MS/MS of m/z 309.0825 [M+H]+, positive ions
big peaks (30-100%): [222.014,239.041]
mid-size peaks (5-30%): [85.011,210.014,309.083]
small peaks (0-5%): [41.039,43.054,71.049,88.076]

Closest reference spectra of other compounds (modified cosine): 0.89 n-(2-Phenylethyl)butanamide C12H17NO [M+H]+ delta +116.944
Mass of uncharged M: 308.0750
What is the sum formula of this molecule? C15H17ClN2OS
Which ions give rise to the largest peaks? 239.041 C11H12ClN2S+, 222.014 C11H9ClNS+, 210.014 C10H9ClNS+, 71.049 C4H7O+
Any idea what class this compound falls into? Organoheterocyclic compounds > Azoles > Thiazoles
Which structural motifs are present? amide, benzene ring, thiazole, aryl chloride
What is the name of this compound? Azoramide
Propose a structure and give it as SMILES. CCCC(=O)NCCc1csc(-c2ccc(Cl)cc2)n1
MS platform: Orbitrap ID-X
CE: NCE 30%
